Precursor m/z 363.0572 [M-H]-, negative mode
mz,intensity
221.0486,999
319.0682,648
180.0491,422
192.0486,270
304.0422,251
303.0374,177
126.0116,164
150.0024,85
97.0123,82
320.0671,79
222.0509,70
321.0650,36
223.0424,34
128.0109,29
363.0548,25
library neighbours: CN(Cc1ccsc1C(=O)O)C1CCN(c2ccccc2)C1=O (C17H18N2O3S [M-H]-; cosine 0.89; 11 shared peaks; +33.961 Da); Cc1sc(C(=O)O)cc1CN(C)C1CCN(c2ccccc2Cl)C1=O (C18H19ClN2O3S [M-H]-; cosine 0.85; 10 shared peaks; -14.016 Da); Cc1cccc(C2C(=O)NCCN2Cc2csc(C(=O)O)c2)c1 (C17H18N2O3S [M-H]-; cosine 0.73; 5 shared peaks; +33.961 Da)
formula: C17H17ClN2O3S
precursor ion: C17H16ClN2O3S-
fragments: 319.0682 C16H16ClN2OS-; 304.0422 C15H13ClN2OS-; 221.0486 C11H10ClN2O-; 192.0486 C10H10NOS-; 180.0491 C9H10NOS-
smiles: CN(Cc1csc(C(=O)O)c1)C1CCN(c2ccccc2Cl)C1=O
instrument: Bruker timsTOF Pro 2
collision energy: 20 eV
ccs: 181.6
